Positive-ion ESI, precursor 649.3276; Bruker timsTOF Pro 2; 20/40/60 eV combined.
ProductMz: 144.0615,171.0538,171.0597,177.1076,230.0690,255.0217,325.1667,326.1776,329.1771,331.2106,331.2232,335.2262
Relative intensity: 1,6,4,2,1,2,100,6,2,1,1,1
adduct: [2M+H]+
formula: C18H20N4O2
precursor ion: C36H41N8O4+
fragments: 325.1667 C18H21N4O2+; 171.0538 C10H7N2O+
smiles: c1cn(-c2cccc(C(=O)NCC3CC(=O)N(C4CC4)C3)c2)cn1
